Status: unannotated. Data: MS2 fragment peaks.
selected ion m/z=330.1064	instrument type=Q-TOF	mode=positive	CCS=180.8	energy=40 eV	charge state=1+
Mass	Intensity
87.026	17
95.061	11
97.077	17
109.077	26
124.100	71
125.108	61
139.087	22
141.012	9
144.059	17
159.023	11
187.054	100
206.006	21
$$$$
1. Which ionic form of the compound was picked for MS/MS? [M+H]+
2. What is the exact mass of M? 329.0980
3. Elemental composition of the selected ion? C12H20N5O2S2+
4. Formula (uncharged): C12H19N5O2S2
5. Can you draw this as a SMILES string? CCn1nc(C)c(S(=O)(=O)Nc2nnc(C(C)C)s2)c1C
